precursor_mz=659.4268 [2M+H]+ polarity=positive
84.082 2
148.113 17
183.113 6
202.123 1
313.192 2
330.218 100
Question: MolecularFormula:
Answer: C19H27N3O2
Question: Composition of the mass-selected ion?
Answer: C38H55N6O4+
Question: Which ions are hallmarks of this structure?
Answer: 84.082 = tetrahydropyridinium (piperidine type)
Question: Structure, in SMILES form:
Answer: Cc1cc(C)c(N2CC(C(=O)N3CCCC(N)C3)CC2=O)c(C)c1
Question: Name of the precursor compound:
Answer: 4-(3-aminopiperidine-1-carbonyl)-1-(2,4,6-trimethylphenyl)pyrrolidin-2-one
Question: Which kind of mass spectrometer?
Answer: Bruker timsTOF Pro 2
Question: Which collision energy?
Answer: stepped 20/40/60 eV
Question: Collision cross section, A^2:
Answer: 249.1
